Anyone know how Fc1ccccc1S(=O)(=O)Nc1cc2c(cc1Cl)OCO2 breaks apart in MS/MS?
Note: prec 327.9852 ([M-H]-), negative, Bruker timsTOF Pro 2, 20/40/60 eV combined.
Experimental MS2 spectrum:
[75.0245,5%] <C6H3-> | [95.0301,45%] <C6H4F-> | [140.9984,3%] | [142.0057,6%] <C6H5ClNO-> | [158.9922,27%] <C6H4FO2S-> | [298.9827,18%] <C12H7ClFNO3S-> | [299.9906,36%] <C12H8ClFNO3S-> | [327.9858,100%] <C13H8ClFNO4S->
